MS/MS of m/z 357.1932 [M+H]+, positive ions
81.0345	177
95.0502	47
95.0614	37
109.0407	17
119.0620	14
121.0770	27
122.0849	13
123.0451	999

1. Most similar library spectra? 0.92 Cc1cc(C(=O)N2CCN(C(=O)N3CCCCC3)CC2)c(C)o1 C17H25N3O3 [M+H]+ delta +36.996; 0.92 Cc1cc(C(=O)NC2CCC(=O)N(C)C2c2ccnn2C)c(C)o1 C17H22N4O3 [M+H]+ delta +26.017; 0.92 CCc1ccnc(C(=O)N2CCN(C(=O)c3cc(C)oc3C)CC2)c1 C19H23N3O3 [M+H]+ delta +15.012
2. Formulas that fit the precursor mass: C16H33FO3S2 (+1.1 ppm), C19H24N4O3 (+3.0 ppm), C17H21FN8 (-3.9 ppm), C12H21FN10O2 (+7.4 ppm), C17H23F3N4O (+9.9 ppm); 50 CHNOPSFCl formulas within 10 ppm
3. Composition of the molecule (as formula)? C19H24N4O3
4. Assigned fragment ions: 123.0451 C7H7O2+; 95.0614 C5H7N2+; 95.0502 C6H7O+; 81.0345 C5H5O+
5. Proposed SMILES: Cc1cc(C(=O)NC2CCC(=O)N(C3CC3)C2c2ccnn2C)c(C)o1
6. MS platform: Bruker timsTOF Pro 2
7. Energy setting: 60 eV
8. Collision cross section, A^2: 190.8
